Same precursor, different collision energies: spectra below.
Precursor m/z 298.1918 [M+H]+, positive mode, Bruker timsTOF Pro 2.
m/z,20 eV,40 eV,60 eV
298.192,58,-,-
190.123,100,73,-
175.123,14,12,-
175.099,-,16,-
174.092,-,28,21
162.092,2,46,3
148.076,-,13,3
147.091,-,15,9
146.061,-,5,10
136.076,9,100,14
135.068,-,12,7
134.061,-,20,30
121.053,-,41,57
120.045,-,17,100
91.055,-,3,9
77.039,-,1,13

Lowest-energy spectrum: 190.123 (C12H16NO+) on top. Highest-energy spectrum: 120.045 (C7H6NO+) on top.
FRAGMENTS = 190.123 C12H16NO+, 175.123 C11H15N2+, 175.099 C11H13NO+, 174.092 C11H12NO+, 162.092 C10H12NO+, 148.076 C9H10NO+, 147.091 C9H11N2+, 136.076 C8H10NO+
FORMULA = C18H23N3O
SMILES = COc1ccccc1N1CCC(Nc2cc(C)ccn2)CC1
